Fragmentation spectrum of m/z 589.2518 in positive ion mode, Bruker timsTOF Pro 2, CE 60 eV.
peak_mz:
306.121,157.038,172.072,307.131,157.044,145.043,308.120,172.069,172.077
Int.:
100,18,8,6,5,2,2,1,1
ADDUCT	[2M+Na]+
NEUTRAL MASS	283.1321
FORMULA	C16H17N3O2
PRECURSOR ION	C32H34N6NaO4+
GROUPS	urea, benzene ring, pyridine
SMILES	O=C(NCc1ccccn1)N1CCOc2ccccc2C1
